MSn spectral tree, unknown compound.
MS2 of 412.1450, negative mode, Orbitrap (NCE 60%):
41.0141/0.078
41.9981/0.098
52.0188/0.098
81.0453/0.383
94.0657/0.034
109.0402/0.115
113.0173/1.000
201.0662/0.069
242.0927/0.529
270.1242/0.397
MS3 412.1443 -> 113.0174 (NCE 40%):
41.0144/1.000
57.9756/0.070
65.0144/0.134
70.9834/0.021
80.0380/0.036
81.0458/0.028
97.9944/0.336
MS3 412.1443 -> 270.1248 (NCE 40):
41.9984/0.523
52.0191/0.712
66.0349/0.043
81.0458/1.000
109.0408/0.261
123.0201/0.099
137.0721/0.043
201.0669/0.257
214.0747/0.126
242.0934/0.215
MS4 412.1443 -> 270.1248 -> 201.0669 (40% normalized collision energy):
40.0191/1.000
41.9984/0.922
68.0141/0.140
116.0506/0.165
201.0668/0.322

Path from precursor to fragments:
C20H22N5O3S- -(C16H17N3O3)-> C4H5N2S-
C20H22N5O3S- -(C5H6N2OS)-> C15H16N3O2- -(C4H7N)-> C11H9N2O2-
1. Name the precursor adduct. [M-H]-
2. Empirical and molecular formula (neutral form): C20H23N5O3S
3. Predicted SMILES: Cc1csc(NC(=O)CN2CCC3(CC2)NC(=O)N(Cc2ccccc2)C3=O)n1
